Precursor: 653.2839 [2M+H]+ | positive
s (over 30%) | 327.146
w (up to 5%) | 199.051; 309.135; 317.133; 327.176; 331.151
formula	C17H18N4O3
fragments	327.146 C17H19N4O3+
smiles	CC1NC(=O)CCC1NC(=O)c1cccc(Oc2cnccn2)c1
name	N-(2-methyl-6-oxopiperidin-3-yl)-3-(pyrazin-2-yloxy)benzamide
instrument	Bruker timsTOF Pro 2
collision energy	20 eV
ccs	239.1
